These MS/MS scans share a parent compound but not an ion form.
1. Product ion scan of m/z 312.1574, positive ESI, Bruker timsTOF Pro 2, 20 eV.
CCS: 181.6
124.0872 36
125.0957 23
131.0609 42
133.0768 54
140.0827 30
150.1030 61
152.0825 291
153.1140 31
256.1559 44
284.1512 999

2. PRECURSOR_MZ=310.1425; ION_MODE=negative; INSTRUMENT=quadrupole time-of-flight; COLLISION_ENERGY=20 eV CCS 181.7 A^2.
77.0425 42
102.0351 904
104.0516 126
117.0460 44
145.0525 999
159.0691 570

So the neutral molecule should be 311.1501 from 312.1574 as [M+H]+, 311.1498 from 310.1425 as [M-H]-.
FORMULA: C15H17N7O
FRAGMENTS: from the [M+H]+ precursor, 152.0825 C7H10N3O+; 150.1030 C8H12N3+; 140.0827 C6H10N3O+; 124.0872 C6H10N3+
SMILES: Cc1nn(C)c(C)c1NC(=O)Cn1nnc(-c2ccccc2)n1
